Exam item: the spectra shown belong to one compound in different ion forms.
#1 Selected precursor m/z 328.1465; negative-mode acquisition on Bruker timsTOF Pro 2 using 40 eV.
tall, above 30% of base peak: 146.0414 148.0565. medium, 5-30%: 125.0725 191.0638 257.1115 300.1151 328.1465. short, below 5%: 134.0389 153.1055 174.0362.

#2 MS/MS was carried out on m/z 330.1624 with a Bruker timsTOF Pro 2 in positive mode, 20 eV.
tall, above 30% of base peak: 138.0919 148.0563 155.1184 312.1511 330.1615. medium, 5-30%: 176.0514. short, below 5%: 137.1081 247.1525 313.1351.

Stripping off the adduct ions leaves 329.1538 from 328.1465 as [M-H]-; 329.1551 from 330.1624 as [M+H]+.
1. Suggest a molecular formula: C18H20FN3O2
2. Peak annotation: from the [M-H]- precursor, 300.1151 C16H15FN3O2-; 191.0638 C10H8FN2O-; 148.0565 C9H7FN-; 146.0414 C9H5FN-; 125.0725 C6H9N2O-
3. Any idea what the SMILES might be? O=C1CCC(NC(=O)Cc2c[nH]c3cc(F)ccc23)C2(CCC2)N1
